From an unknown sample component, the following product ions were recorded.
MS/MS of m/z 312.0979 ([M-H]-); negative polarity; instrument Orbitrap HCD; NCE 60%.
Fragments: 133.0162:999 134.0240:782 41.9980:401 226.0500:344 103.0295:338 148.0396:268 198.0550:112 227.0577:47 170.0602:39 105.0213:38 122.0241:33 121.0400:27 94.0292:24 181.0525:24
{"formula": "C16H15N3O4", "smiles": "COc1cc(C=NNC(=O)c2ccncc2)ccc1OC(C)=O"}
